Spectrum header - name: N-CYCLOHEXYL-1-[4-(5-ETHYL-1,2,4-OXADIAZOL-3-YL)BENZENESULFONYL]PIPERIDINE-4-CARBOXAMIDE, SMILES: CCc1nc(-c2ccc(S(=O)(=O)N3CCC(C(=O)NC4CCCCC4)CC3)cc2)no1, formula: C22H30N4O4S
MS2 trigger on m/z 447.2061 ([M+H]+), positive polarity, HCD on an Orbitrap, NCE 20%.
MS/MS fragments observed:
HIGH	100.112 [C6H14N+] 320.106 [C15H18N3O3S+] 348.101 [C16H18N3O4S+] 447.206 [C22H31N4O4S+]
MID	266.059 [C11H12N3O3S+] 365.127 [C16H21N4O4S+]
LOW	91.054
